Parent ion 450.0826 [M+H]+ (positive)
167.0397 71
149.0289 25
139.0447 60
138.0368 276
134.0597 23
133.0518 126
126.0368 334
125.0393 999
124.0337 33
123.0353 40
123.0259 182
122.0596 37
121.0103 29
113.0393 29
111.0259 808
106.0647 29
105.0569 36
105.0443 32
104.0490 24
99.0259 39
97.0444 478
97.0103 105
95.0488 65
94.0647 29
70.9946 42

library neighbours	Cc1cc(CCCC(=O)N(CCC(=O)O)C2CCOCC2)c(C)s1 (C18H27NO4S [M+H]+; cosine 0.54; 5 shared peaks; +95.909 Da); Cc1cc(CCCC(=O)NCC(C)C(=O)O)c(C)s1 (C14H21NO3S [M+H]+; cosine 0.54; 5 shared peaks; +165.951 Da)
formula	C21H20FNO5S2
fragments	167.0397 C8H9NOS+, 138.0368 C7H8NS+, 133.0518 C8H7NO+, 126.0368 C6H8NS+, 125.0393 C7H6FO+, 111.0259 C6H7S+, 97.0444 C6H6F+, 97.0103 C5H5S+
smiles	COc1ccc(S(=O)(=O)C(CNC(=O)COc2ccccc2F)c2cccs2)cc1
instrument	Orbitrap ID-X
collision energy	60% (normalized)
